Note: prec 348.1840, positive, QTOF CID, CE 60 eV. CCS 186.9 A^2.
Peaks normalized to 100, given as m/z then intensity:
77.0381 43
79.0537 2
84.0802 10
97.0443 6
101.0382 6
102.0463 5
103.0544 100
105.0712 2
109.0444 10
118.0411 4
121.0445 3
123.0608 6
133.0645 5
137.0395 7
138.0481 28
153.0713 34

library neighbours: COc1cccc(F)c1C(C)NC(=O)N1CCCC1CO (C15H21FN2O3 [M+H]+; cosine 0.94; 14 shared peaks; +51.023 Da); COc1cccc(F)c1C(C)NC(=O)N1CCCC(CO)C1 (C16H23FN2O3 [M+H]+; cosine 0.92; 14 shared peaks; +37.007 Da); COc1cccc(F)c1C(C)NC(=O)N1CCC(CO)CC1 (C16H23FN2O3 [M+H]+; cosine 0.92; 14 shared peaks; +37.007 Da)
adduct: [M+H]+
formula: C17H22FN5O2
fragments: 153.0713 C9H10FO+; 103.0544 C8H7+; 77.0381 C6H5+
diagnostic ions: 109.0444 = fluorobenzyl, 84.0802 = tetrahydropyridinium (piperidine type), 77.0381 = phenyl
name: N-[1-(2-fluoro-6-methoxyphenyl)ethyl]-1-(piperidin-4-yl)-1H-1,2,3-triazole-4-carboxamide
smiles: COc1cccc(F)c1C(C)NC(=O)c1cn(C2CCNCC2)nn1
